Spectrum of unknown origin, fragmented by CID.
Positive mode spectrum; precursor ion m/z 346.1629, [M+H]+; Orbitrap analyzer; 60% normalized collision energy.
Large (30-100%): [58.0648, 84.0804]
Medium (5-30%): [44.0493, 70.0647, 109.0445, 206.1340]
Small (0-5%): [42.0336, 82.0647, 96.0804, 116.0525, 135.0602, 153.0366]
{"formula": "C20H24FNOS", "smiles": "COc1ccc(SCC2CN(C)CCC2c2ccc(F)cc2)cc1"}
